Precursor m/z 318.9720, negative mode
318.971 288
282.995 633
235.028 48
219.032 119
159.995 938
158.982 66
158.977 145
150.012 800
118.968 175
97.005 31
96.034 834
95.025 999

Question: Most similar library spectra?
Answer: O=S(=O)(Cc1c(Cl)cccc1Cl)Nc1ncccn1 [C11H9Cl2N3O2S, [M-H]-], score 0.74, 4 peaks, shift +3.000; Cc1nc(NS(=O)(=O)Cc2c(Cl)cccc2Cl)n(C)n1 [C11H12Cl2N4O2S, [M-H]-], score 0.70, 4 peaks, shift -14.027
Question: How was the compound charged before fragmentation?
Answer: [M-H]-
Question: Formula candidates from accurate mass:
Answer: C11H10Cl2N2O3S (+1.1 ppm), C9H9ClN4O3S2 (-3.7 ppm), C7H8ClF3N4OS2 (+3.9 ppm), C13H8Cl2F2O3 (-8.1 ppm); 86 CHNOPSFCl formulas within 10 ppm
Question: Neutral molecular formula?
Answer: C11H10Cl2N2O3S
Question: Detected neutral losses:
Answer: ClH (hydrogen chloride) to 282.995
Question: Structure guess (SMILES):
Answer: Cc1noc(CS(=O)(=O)Cc2ccc(Cl)cc2Cl)n1
Question: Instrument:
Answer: Bruker timsTOF Pro 2
Question: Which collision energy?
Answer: 20/40/60 eV combined
Question: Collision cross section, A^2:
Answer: 165.2
